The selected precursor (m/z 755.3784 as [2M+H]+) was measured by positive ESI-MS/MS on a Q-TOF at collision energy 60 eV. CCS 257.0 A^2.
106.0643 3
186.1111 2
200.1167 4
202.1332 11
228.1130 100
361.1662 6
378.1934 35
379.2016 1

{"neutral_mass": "377.1852", "formula": "C21H23N5O2", "smiles": "NC(=O)c1ccc(CNC(=O)N2CCC(c3nc4ccccc4[nH]3)CC2)cc1"}
